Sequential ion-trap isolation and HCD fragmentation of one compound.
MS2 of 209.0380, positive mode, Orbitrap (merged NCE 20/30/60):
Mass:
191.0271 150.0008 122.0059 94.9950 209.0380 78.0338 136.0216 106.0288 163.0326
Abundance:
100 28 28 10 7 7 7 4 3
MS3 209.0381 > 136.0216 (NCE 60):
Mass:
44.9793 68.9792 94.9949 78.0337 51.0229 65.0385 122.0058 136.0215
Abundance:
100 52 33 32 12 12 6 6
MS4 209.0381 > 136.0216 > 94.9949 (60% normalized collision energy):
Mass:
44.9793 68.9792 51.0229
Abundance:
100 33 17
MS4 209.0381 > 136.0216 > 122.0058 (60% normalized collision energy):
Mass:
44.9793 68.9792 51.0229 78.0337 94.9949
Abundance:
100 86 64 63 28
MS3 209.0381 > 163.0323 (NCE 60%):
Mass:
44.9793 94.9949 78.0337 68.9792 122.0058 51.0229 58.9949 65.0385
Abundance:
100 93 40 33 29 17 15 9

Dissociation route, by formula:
C9H9N2O2S+ -(CH2O2)-> C8H7N2S+
Adduct: [M+H]+
Formula: C9H8N2O2S
Name: 4-(2-methyl-1,3-thiazol-4-yl)-1H-pyrrole-3-carboxylic acid
Smiles: Cc1nc(-c2c[nH]cc2C(=O)O)cs1
